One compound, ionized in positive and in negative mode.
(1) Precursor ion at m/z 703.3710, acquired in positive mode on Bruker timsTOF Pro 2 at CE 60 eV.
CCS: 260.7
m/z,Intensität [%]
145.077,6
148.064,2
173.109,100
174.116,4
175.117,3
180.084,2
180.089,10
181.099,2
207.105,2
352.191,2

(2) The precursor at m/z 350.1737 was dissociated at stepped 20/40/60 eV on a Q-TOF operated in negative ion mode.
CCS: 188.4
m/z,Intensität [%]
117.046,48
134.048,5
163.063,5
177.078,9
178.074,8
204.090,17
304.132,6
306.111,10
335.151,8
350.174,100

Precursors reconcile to 351.1819 from 703.3710 as [2M+H]+, 351.1810 from 350.1737 as [M-H]-.
1. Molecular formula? C18H21N7O
2. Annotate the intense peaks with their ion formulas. from the [2M+H]+ precursor, 180.089 C7H10N5O+, 174.116 C11H14N2+, 173.109 C11H13N2+, 145.077 C9H9N2+
3. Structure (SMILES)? CCn1c(C(C)Nc2cc(COC)nc3ncnn23)nc2ccccc21
